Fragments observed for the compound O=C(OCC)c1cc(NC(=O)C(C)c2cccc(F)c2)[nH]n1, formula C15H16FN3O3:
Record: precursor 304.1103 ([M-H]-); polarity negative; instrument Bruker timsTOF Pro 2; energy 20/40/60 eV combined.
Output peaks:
Peak m/z;Int.;ion
82.0415;13.7;C3H4N3-
108.0206;16.7;C4H2N3O-
123.0618;5.3;C8H8F-
126.0315;17.7;
152.0097;8.9;C5H2N3O3-
154.0622;28.8;C6H8N3O2-
180.0415;65.1;C7H6N3O3-
304.1113;100.0;C15H15FN3O3-
